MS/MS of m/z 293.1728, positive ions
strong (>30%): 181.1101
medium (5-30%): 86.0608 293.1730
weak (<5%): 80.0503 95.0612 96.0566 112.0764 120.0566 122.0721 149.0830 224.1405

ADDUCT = [M+H]+
NEUTRAL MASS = 292.1648
FORMULA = C13H20N6O2
PRECURSOR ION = C13H21N6O2+
FRAGMENTS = 181.1101 C8H13N4O+, 122.0721 C6H8N3+, 120.0566 C6H6N3+, 86.0608 C4H8NO+
GROUPS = methoxy, tertiary amine, pyrrolidine
SMILES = [nH]1ncnc1C1CC(OC)CN1Cc1noc(C(C)C)n1
INSTRUMENT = Bruker timsTOF Pro 2
COLLISION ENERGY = 20/40/60 eV combined
CCS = 169.1
